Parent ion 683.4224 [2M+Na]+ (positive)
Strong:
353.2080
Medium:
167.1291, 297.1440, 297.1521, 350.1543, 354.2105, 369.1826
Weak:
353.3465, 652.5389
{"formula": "C17H26N6O", "rdbe": "8", "smiles": "Cc1nc(C2CCCCN2C(=O)c2cc(C)n(C(C)(C)C)n2)n[nH]1", "instrument": "Bruker timsTOF Pro 2", "collision_energy": "60 eV", "ccs": "261.0"}
